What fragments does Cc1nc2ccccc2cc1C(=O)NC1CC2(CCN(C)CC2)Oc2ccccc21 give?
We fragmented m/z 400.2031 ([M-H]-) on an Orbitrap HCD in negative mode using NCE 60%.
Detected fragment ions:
mz 41.998 intensity 33
mz 183.056 intensity 100
mz 246.092 intensity 45
